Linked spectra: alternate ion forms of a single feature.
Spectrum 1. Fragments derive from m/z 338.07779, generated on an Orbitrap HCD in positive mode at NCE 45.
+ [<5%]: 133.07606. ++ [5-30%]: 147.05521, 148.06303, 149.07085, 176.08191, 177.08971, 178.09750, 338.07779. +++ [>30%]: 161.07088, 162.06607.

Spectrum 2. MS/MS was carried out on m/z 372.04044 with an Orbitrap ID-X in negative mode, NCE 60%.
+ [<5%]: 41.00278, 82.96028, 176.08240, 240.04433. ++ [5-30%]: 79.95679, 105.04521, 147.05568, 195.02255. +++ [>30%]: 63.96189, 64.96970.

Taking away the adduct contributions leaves 337.0705 from 338.07779 as [M+H]+, 337.0710 from 372.04044 as [M+Cl]-.
Determine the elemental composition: C12H14F3N3O3S
Main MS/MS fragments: from the [M+H]+ precursor, 176.08191 C9H10N3O+, 162.06607 C8H8N3O+, 161.07088 C9H9N2O+, 149.07085 C8H9N2O+, 147.05521 C8H7N2O+
Structural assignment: Cn1nccc1-c1ccc(CNS(=O)(=O)CCC(F)(F)F)o1
